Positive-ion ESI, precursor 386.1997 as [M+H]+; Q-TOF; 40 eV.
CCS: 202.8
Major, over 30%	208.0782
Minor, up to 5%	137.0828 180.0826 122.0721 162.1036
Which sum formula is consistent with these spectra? C20H24FN5O2
Candidate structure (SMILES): O=C(NCc1nnc(C2CC2)n1C1CC1)c1ccc(N2CCOCC2)c(F)c1
